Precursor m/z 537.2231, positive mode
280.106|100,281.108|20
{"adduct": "[2M+Na]+", "neutral_mass": "257.1164", "formula": "C14H15N3O2", "fragments": "280.106 C14H15N3NaO2+", "instrument": "Bruker timsTOF Pro 2", "collision_energy": "20/40/60 eV combined", "ccs": "221.7"}
